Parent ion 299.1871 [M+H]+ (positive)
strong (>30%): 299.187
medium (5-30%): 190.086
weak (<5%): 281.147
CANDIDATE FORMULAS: C17H22N4O (+1.6 ppm), C13H27FO6 (+2.2 ppm), C15H27N2O2P (-4.0 ppm), C16H27ClN2O (-4.6 ppm); 8 CHNOPSFCl formulas within 5 ppm
FORMULA: C17H22N4O
RDBE: 9
SMILES: CCC(=O)NCc1cccc(-n2cc(C3CCCC3)nn2)c1
NAME: N-{[3-(4-cyclopentyl-1H-1,2,3-triazol-1-yl)phenyl]methyl}propanamide
INSTRUMENT: Orbitrap ID-X
COLLISION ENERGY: NCE 20
